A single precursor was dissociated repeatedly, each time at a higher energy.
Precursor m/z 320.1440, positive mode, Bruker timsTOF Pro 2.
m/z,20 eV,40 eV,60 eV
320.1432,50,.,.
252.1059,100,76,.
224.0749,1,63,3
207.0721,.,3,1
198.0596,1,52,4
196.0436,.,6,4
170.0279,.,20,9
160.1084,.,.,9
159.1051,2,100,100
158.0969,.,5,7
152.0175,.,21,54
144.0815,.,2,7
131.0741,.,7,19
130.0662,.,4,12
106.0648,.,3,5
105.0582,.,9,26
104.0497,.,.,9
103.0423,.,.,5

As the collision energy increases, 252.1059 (C13H18NO2S+) gives way to 159.1051 (C11H13N+) as the dominant ion.
{"adduct": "[M+H]+", "fragments": "252.1059 C13H18NO2S+; 224.0749 C11H14NO2S+; 198.0596 C9H12NO2S+; 170.0279 C7H8NO2S+; 159.1051 C11H13N+; 152.0175 C7H6NOS+; 131.0741 C9H9N+; 130.0662 C9H8N+", "formula": "C16H21N3O2S", "smiles": "c1cc(N2CCC(n3ccnc3)CC2)ccc1S(=O)(=O)CC", "name": "1-[4-(ethanesulfonyl)phenyl]-4-(1H-imidazol-1-yl)piperidine"}
